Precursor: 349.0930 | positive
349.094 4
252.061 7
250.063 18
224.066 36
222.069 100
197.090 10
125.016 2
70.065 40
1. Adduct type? [M+H]+
2. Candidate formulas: C15H16ClF3N2O2 (+1.4 ppm), C13H27Cl2O2PS (+3.1 ppm), C11H9F5N8 (-3.8 ppm), C12H22F2O5S2 (-5.6 ppm), C16H9FN8O (-7.5 ppm); 107 CHNOPSFCl formulas within 10 ppm
3. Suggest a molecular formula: C15H16ClF3N2O2
4. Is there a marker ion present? 70.065 = pyrrolinium (proline/pyrrolidine immonium)
5. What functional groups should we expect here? amide; benzene ring; pyrrolidine; trifluoromethyl; aryl chloride
6. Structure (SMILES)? c1ccc(Cl)cc1CC(=O)N1CCCC1C(=O)NCC(F)(F)F
7. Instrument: Bruker timsTOF Pro 2
8. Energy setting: 20 eV
9. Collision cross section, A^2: 175.7
